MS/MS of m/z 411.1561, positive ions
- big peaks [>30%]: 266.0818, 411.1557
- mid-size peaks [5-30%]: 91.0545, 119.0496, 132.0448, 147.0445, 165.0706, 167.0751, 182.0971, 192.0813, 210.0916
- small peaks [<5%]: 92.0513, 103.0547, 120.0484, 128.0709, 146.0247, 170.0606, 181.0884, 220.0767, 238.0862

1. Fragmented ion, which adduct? [M+H]+
2. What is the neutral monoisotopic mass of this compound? 410.1478
3. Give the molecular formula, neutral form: C22H22N2O6
4. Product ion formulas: 266.0818 C16H12NO3+, 210.0916 C14H12NO+, 167.0751 C12H9N+, 132.0448 C8H6NO+, 119.0496 C8H7O+
5. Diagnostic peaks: 91.0545 = benzyl/tropylium
6. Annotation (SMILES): O=C(Nc1cccc(C(=O)N2CCC(O)(C(=O)O)CC2)c1)C1Cc2ccccc2O1
7. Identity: 1-[3-(2,3-dihydro-1-benzofuran-2-amido)benzoyl]-4-hydroxypiperidine-4-carboxylic acid
8. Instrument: Bruker timsTOF Pro 2
9. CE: 20/40/60 eV combined
10. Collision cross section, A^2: 206.1
